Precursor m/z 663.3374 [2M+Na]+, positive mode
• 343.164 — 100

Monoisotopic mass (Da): 320.1736. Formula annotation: C17H24N2O4. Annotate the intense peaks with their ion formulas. 343.164 C17H24N2NaO4+. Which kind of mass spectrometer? Bruker timsTOF Pro 2. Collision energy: 40 eV. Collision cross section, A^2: 238.8.
